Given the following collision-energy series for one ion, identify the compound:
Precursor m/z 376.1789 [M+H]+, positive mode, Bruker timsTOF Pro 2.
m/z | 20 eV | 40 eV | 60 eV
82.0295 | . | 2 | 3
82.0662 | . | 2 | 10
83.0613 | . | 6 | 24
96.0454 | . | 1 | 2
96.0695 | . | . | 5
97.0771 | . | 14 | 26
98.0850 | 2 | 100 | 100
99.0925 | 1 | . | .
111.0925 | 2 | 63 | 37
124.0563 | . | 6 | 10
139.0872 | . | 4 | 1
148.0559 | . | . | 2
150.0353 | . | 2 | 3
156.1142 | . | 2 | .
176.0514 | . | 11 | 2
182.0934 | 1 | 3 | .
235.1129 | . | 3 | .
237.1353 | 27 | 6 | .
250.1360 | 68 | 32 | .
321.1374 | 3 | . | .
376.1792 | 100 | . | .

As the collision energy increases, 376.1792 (C18H23FN5O3+) gives way to 98.0850 (C5H10N2+) as the dominant ion.
Fragment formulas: 250.1360 C13H17FN3O+; 176.0514 C10H7FNO+; 124.0563 C7H7FN+; 111.0925 C6H11N2+; 98.0850 C5H10N2+; 97.0771 C5H9N2+; 83.0613 C4H7N2+
What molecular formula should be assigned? C18H22FN5O3
Identify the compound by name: 2-(4-{[(4-fluorophenyl)carbamoyl]methyl}piperazin-1-yl)-N-(3-methyl-1,2-oxazol-5-yl)acetamide
Structure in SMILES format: Cc1cc(NC(=O)CN2CCN(CC(=O)Nc3ccc(F)cc3)CC2)on1
